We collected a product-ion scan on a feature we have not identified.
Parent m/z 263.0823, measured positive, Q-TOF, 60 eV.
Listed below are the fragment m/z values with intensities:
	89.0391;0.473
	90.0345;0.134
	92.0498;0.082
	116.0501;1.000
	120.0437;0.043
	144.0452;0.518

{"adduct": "[M+H-NH3]+", "neutral_mass": "279.1008", "precursor_ion": "C16H11N2O2+", "fragments": "144.0452 C9H6NO+, 120.0437 C7H6NO+, 116.0501 C8H6N+, 92.0498 C6H6N+, 90.0345 C6H4N+, 89.0391 C7H5+", "formula": "C16H13N3O2", "rdbe": "12", "groups": "amide; benzene ring; indole", "smiles": "NC(=O)c1ccccc1NC(=O)c1c[nH]c2ccccc12"}
